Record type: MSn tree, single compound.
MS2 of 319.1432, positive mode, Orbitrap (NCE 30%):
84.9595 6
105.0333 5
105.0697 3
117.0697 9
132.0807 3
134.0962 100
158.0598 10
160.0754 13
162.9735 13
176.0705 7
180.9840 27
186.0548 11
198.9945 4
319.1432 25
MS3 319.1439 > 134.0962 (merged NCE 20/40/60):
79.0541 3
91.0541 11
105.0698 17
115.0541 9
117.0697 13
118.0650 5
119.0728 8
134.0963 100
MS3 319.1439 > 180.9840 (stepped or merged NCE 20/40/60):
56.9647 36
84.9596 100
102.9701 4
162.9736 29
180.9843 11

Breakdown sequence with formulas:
C20H19N2O2+ -(C11H7NO2)-> C9H12N+
{"adduct": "[M+H]+", "formula": "C20H18N2O2", "smiles": "O=C(Cc1cc(-c2ccccc2)on1)N1CCc2ccccc2C1"}
